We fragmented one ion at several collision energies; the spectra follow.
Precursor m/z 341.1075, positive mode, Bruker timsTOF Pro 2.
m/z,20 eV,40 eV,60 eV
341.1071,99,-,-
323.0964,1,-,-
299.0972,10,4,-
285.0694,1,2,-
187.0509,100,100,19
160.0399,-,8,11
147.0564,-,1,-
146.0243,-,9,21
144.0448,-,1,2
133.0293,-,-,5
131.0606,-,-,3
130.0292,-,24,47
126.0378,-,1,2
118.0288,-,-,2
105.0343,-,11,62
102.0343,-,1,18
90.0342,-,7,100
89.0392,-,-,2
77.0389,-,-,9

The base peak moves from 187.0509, C10H7N2O2+, at the lowest energy to 90.0342, C6H4N+, at the highest.
1. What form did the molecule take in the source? [M+H]+
2. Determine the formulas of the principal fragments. 187.0509 C10H7N2O2+; 130.0292 C8H4NO+; 105.0343 C7H5O+; 102.0343 C7H4N+; 90.0342 C6H4N+
3. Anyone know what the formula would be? C17H16N4O2S
4. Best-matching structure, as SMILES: n1c(NC(=O)c2ccccc2-c2nnc(C)o2)sc2c1CCCC2
